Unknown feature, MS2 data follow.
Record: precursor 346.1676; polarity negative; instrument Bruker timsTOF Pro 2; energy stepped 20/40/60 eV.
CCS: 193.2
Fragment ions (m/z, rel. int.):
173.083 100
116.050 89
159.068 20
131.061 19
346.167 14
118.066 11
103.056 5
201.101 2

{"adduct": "[M-H]-", "formula": "C20H21N5O", "groups": "amide; benzene ring", "smiles": "Cc1ccc(-c2nnn(CC(=O)NCC3(c4ccccc4)CC3)n2)cc1", "name": "2-[5-(4-methylphenyl)-2H-1,2,3,4-tetrazol-2-yl]-N-[(1-phenylcyclopropyl)methyl]acetamide"}
